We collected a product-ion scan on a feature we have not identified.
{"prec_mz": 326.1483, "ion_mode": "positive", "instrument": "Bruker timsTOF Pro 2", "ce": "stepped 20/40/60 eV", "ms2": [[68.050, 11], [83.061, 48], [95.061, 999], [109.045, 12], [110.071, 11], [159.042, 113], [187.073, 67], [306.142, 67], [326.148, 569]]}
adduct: [M+H]+
fragments: 306.142 C16H18F2N3O+, 187.073 C10H10F3+, 95.061 C5H7N2+
formula: C16H18F3N3O
smiles: CC(C)(C(=O)NCc1cnn(C)c1)c1cccc(C(F)(F)F)c1
